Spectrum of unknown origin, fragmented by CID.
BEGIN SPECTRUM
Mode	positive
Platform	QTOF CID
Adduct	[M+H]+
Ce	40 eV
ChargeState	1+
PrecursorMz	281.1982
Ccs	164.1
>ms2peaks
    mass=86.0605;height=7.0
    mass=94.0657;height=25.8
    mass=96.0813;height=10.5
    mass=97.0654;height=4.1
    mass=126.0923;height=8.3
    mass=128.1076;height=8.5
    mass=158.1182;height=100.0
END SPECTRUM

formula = C14H24N4O2
smiles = COCC1CC(OC)CN1Cc1nnc(C)n1C1CC1
